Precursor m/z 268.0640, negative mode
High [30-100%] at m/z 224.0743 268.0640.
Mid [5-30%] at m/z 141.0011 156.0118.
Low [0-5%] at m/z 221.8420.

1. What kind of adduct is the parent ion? [M-H]-
2. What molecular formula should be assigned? C12H15NO4S
3. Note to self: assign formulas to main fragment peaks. 224.0743 C11H14NO2S-; 156.0118 C6H6NO2S-; 141.0011 C6H5O2S-
4. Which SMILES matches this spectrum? O=C(O)C1CCN(S(=O)(=O)c2ccccc2)CC1
5. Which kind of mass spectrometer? Orbitrap ID-X
6. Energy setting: NCE 20%
